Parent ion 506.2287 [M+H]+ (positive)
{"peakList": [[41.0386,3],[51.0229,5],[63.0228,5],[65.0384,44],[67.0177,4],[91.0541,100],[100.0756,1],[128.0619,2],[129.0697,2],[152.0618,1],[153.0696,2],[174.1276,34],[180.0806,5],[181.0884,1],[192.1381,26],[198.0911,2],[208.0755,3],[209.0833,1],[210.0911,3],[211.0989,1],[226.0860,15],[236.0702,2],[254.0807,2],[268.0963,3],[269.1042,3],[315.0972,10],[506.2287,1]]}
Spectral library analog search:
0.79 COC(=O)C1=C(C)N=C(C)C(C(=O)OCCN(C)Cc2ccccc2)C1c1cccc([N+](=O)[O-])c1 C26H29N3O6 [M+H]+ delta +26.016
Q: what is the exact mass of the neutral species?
505.2213
Candidate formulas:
C28H31N3O6 (+0.3 ppm), C18H32FN9O5S (-3.3 ppm), C34H32FNS (-5.0 ppm); 127 CHNOPSFCl formulas within 5 ppm
Empirical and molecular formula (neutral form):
C28H31N3O6
Deduce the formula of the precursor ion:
C28H32N3O6+
Determine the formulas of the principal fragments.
315.0972 C16H15N2O5+, 226.0860 C14H12NO2+, 192.1381 C12H18NO+, 174.1276 C12H16N+, 91.0541 C7H7+, 65.0384 C5H5+, 63.0228 C5H3+, 51.0229 C4H3+
Hallmark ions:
91.0541 = benzyl/tropylium
Class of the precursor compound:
Benzylpiperidines
Identify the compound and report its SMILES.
COC(=O)C1=C(C)NC(C)=C(C(=O)OC2CCCN(Cc3ccccc3)C2)C1c1cccc([N+](=O)[O-])c1
Proper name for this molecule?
Benidipine
Instrument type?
Orbitrap ID-X, MSn scans merged into one pseudo-MS2
Collision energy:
merged NCE 20/30/40/60
